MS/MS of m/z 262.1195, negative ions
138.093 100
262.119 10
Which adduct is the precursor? [M-H]-
Monoisotopic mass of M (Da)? 263.1270
Candidate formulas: C13H17N3O3 (-0.8 ppm), C10H18FN3O4 (-5.2 ppm), C11H22NO4P (-7.1 ppm), C11H16F3N3O (+8.5 ppm); 11 CHNOPSFCl formulas within 10 ppm
Give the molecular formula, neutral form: C13H17N3O3
For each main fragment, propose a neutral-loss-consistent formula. 138.093 C8H12NO-
Structure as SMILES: O=C(O)Cn1ccc(NC(=O)C2C3CCCCC32)n1
Instrument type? Bruker timsTOF Pro 2
Collision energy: 20/40/60 eV combined
Collision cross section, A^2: 167.0
